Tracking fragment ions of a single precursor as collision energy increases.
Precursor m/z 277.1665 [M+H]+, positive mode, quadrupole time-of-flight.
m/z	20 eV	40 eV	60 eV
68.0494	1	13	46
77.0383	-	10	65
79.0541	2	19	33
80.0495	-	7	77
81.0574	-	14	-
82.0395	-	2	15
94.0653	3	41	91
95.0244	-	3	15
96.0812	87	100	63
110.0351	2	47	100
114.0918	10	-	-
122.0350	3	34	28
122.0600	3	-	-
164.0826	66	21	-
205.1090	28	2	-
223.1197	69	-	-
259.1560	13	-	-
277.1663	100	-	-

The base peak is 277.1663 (C14H21N4O2+) when the collision energy is low and 110.0351 (C4H4N3O+) when it is high.
{"formula": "C14H20N4O2", "smiles": "N(C(=O)N1CC(O)C2(CC2)C1)c1cnn(CC2CC2)c1"}
